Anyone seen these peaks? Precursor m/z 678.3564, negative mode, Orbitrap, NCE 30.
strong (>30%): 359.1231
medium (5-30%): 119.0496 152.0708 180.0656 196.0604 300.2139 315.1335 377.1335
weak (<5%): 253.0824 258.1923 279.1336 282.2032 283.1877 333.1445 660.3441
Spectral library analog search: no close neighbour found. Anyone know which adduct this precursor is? [M-H]-. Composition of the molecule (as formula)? C30H49N9O9. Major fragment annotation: 300.2139 C12H26N7O2-, 258.1923 C11H24N5O2-, 119.0496 C8H7O-. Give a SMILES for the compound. CC(C)C(NC(=O)C(CC(=O)O)NC(=O)C(CCCCN)NC(=O)C(N)CCCN=C(N)N)C(=O)NC(Cc1ccc(O)cc1)C(=O)O. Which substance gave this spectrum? Thymopentin.
